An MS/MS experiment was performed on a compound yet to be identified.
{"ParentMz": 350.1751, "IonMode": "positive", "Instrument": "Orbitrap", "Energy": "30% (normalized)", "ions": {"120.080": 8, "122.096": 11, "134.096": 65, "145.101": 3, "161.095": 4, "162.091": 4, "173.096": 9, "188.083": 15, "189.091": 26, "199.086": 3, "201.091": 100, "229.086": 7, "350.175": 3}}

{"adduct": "[M+H]+", "formula": "C22H23NO3", "smiles": "Cc1ccc(C)c(NC(=O)COc2ccc3oc4c(c3c2)CCCC4)c1"}
